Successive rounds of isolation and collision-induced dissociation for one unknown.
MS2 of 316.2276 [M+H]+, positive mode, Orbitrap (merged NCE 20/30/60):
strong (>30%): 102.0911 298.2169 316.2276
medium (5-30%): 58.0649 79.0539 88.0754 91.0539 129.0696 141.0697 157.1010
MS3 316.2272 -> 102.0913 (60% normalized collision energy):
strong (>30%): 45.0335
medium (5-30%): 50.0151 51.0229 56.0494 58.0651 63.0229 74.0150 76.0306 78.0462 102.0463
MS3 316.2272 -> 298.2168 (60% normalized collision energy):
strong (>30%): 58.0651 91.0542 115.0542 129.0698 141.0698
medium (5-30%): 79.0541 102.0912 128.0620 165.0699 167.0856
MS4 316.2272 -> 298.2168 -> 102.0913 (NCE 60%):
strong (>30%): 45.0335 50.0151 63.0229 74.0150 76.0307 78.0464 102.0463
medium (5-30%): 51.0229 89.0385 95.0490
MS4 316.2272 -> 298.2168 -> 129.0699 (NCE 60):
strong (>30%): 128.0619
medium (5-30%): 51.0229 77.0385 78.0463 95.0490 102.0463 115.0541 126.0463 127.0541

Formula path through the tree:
C20H30NO2+ -(C15H18O)-> C5H12NO+
C20H30NO2+ -(H2O)-> C20H28NO+ -(C15H16)-> C5H12NO+
C20H30NO2+ -(H2O)-> C20H28NO+ -(C10H19NO)-> C10H9+
- Which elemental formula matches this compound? C20H29NO2
- Structural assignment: CCN(CC#CCC(O)(c1ccccc1)C1CCCC1)CCO
